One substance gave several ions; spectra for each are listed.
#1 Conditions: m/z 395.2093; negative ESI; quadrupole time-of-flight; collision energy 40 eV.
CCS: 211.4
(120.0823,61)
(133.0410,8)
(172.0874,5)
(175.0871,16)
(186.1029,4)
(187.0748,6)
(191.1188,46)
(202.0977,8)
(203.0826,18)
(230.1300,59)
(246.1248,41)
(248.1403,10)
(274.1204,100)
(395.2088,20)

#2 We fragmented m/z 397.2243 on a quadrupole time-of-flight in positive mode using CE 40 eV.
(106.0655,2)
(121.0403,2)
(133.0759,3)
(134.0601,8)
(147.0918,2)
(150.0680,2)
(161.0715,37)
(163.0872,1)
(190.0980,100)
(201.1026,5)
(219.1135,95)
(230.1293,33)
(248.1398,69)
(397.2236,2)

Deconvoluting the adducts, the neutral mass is 396.2166 from 395.2093 as [M-H]-; 396.2170 from 397.2243 as [M+H]+.
{"formula": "C22H28N4O3", "fragments": "from the [M-H]- precursor, 274.1204 C14H16N3O3-; 246.1248 C13H16N3O2-; 230.1300 C13H16N3O-; 191.1188 C11H15N2O-; 120.0823 C8H10N-", "smiles": "C1C(C)OC(C)CN1c1ccc(C(=O)NCC(=O)Nc2ccccc2CC)cn1", "name": "2-{[6-(2,6-dimethylmorpholin-4-yl)pyridin-3-yl]formamido}-N-(2-ethylphenyl)acetamide"}
